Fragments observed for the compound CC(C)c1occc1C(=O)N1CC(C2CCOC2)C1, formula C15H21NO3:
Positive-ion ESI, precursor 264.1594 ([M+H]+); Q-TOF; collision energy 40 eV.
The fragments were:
79.0554;0.13 81.0711;0.15
91.0553;0.07 109.0295;0.05
109.0657;0.09 122.0369;0.05
135.0447;0.09 137.0604;1.00
